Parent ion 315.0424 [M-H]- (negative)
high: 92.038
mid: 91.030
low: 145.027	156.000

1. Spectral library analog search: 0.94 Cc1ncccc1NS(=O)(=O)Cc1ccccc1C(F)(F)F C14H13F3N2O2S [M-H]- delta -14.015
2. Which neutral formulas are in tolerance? C15H9FN2O5 (+0.4 ppm), C13H11F3N2O2S (+1.1 ppm), C9H7F3N8S (+9.6 ppm); 84 CHNOPSFCl formulas within 10 ppm
3. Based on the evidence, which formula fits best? C13H11F3N2O2S
4. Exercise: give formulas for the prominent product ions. 156.000 C5H4N2O2S-, 92.038 C5H4N2-, 91.030 C5H3N2-
5. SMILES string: O=S(=O)(Cc1ccccc1C(F)(F)F)Nc1ccncc1
6. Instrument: Bruker timsTOF Pro 2
7. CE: 40 eV
8. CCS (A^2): 160.9
